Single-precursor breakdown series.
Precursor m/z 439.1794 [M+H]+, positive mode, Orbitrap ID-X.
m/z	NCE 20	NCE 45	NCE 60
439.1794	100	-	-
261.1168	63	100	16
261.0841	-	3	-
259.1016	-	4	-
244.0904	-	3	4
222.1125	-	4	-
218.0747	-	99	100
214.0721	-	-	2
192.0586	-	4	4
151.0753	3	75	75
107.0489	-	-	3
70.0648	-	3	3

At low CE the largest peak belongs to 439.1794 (C23H27N4O3S+); by high CE, 218.0747 (C11H12N3S+) is largest.
Fragment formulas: 261.1168 C13H17N4S+, 218.0747 C11H12N3S+, 151.0753 C9H11O2+. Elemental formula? C23H26N4O3S. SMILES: COc1ccc(CC(=O)N2CCN(c3ccc(-c4nc(C)cs4)cn3)CC2)cc1OC. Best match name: 2-(3,4-DIMETHOXYPHENYL)-1-{4-[5-(4-METHYL-1,3-THIAZOL-2-YL)PYRIDIN-2-YL]PIPERAZIN-1-YL}ETHAN-1-ONE.
